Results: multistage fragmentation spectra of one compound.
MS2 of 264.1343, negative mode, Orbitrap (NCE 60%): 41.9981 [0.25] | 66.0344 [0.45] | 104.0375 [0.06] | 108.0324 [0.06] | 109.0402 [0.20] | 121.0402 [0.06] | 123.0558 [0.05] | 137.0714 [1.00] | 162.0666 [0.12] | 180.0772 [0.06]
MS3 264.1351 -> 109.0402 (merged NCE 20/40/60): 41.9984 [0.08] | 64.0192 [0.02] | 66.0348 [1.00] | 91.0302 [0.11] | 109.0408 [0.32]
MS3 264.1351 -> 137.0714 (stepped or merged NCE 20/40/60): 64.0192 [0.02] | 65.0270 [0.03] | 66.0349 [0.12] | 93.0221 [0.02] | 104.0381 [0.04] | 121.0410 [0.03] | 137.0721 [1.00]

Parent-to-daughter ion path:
C13H18N3O3- -(C8H13NO2)-> C5H5N2O-
C13H18N3O3- -(C6H9NO2)-> C7H9N2O-
adduct: [M-H]-
formula: C13H19N3O3
smiles: CN(CC1(O)CCCC1)C(=O)c1cc(C(N)=O)c[nH]1
name: N2-[(1-hydroxycyclopentyl)methyl]-N2-methyl-1H-pyrrole-2,4-dicarboxamide
